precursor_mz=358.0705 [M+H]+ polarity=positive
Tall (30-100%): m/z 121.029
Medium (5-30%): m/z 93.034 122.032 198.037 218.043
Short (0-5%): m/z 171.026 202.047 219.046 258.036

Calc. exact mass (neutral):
357.0624
What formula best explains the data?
C16H11F4NO4
Top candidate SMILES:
COC(=O)c1cc(NC(=O)c2ccccc2OC(F)F)c(F)cc1F
Instrument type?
Bruker timsTOF Pro 2
Which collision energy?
40 eV
Collision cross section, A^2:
175.6
